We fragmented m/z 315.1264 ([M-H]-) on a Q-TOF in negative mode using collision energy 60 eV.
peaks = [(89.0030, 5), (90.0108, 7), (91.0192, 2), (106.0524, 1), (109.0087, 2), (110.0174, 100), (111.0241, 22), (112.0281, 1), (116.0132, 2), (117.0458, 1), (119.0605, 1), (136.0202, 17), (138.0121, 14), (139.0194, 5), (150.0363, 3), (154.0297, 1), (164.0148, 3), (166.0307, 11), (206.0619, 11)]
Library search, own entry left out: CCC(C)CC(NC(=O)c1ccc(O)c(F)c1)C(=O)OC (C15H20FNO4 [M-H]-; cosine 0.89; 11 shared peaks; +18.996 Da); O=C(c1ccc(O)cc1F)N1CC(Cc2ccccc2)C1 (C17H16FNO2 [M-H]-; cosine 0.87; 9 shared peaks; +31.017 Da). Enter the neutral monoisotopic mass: 316.1336. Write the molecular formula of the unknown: C16H17FN4O2. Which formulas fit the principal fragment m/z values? 206.0619 C11H9FNO2-, 166.0307 C8H5FNO2-, 164.0148 C8H3FNO2-, 150.0363 C8H5FNO-, 136.0202 C7H3FNO-, 89.0030 C6HO-. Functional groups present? amide, phenol, benzene ring, pyrrolidine, aryl fluoride. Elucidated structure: O=C(c1ccc(O)c(F)c1)N1CCC(n2cc(C3CC3)nn2)C1.
